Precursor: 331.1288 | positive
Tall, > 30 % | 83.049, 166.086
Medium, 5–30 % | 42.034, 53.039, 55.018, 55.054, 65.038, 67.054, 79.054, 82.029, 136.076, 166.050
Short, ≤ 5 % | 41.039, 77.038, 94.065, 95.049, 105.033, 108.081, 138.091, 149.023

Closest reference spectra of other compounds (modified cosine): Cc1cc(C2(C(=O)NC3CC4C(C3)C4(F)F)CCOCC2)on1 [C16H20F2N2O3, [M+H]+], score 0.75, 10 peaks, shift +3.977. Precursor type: [M+H]+. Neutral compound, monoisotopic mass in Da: 330.1216. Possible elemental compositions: C17H18N2O5 (-0.1 ppm), C15H20F2N2O2S (+0.5 ppm), C12H27ClN2O2S2 (+3.9 ppm); 30 CHNOPSFCl formulas within 5 ppm. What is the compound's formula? C17H18N2O5. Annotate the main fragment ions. 166.086 C9H12NO2+; 166.050 C8H8NO3+; 136.076 C8H10NO+; 83.049 C5H7O+; 82.029 C4H4NO+; 67.054 C5H7+; 65.038 C5H5+; 55.054 C4H7+. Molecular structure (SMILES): Cc1cc(C2(NC(=O)c3cccc(C(=O)O)c3)CCOCC2)on1. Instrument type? Orbitrap ID-X, MSn scans merged into one pseudo-MS2. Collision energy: NCE 15/20/40/60 merged.
